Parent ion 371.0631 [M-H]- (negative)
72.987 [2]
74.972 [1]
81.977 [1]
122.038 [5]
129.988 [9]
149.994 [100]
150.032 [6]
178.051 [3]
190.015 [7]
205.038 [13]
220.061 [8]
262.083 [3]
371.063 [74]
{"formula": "C14H14F2N4O4S", "precursor_ion": "C14H13F2N4O4S-", "smiles": "COc1ccc(C(=O)NCC(=O)Nc2nnc(C(F)F)s2)cc1OC", "instrument": "Bruker timsTOF Pro 2", "collision_energy": "stepped 20/40/60 eV", "ccs": "184.0"}
